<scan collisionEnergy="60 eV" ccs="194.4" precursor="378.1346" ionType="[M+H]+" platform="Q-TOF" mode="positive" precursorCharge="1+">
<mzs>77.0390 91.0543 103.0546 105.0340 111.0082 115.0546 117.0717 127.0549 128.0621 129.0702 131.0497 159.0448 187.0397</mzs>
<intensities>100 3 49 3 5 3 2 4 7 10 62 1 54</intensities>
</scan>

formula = C22H19NO5
smiles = O=C(O)C1CN(C(=O)c2ccc(Oc3ccccc3)o2)CC1c1ccccc1
